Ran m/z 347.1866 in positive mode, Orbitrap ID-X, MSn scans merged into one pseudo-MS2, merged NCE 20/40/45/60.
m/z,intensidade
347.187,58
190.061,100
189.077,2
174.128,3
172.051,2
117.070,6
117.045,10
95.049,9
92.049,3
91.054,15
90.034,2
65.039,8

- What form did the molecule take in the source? [M+H]+
- Formula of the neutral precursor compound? C21H22N4O
- Identify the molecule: 4-benzyl-1-(1-phenyl-1H-1,2,4-triazole-3-carbonyl)piperidine
- Can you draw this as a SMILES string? O=C(c1ncn(-c2ccccc2)n1)N1CCC(Cc2ccccc2)CC1
